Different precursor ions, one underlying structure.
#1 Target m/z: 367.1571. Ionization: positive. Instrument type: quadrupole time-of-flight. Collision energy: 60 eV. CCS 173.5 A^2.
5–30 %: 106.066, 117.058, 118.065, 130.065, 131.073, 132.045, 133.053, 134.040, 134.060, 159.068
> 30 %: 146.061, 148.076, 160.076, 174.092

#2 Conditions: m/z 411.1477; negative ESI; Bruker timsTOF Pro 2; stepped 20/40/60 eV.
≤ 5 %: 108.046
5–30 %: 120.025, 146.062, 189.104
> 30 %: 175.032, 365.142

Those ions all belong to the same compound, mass 366.1498 from 367.1571 as [M+H]+; 366.1495 from 411.1477 as [M+HCOO]-.
formula	C20H19FN4O2
fragments	from the [M+HCOO]- precursor, 365.142 C20H18FN4O2-, 175.032 C9H4FN2O-, 120.025 C7H3FN-
smiles	N#Cc1ccc(CNC(=O)N2CC3CC(C2)c2cccc(=O)n2C3)cc1F
